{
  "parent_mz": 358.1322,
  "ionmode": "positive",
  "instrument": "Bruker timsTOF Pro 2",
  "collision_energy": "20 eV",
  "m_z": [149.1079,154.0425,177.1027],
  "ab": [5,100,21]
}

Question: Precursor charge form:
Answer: [M+H]+
Question: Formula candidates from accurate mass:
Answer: C19H20ClN3O2 (+1.5 ppm), C9H21ClFN9OS (-3.7 ppm), C8H19F4N5O6 (-6.2 ppm), C14H26ClFNO4P (-6.4 ppm), C20H23NOS2 (+7.9 ppm); 73 CHNOPSFCl formulas within 10 ppm
Question: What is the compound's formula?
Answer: C19H20ClN3O2
Question: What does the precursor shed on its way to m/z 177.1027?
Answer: C9H8ClNO
Question: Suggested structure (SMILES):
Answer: Cc1c(Cl)cccc1NCC(=O)N1c2ccccc2NC(=O)C1(C)C
